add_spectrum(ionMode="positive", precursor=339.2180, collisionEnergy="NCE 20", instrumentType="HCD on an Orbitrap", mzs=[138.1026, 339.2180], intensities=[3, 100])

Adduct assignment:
[M+H]+
Formulas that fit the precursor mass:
C20H26N4O (+0.2 ppm), C10H24F2N10O (+1.4 ppm), C17H35FOS2 (-1.8 ppm), C19H30O5 (+4.1 ppm); 13 CHNOPSFCl formulas within 5 ppm
Write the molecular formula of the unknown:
C20H26N4O
Assigned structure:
CC(C)c1nccc(NC2CCN(C(=O)CCc3ccccc3)C2)n1
